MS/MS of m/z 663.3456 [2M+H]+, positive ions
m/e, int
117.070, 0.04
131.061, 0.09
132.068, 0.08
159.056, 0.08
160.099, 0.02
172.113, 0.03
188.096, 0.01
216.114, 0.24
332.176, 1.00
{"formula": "C21H21N3O", "fragments": "332.176 C21H22N3O+; 216.114 C12H14N3O+; 131.061 C8H7N2+", "smiles": "O=C(Cc1c[nH]c2ncccc12)N(C1CC1)C1CCc2ccccc21", "instrument": "Bruker timsTOF Pro 2", "collision_energy": "60 eV", "ccs": "255.1"}
